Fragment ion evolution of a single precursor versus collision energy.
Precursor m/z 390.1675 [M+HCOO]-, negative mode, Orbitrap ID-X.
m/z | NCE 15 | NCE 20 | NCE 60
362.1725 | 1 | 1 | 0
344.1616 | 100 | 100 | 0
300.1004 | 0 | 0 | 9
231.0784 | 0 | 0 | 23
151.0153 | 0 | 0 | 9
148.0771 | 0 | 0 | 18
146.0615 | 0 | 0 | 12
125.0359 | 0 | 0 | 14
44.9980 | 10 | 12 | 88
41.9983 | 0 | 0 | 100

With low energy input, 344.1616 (C18H22N3O4-) is the prominent product ion; with high energy input, 41.9983 (CNO-) is.
Molecular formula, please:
C18H23N3O4
Which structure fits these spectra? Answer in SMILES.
CCC1(CC)NC(=O)N(CC(=O)N2CCc3ccc(O)cc3C2)C1=O
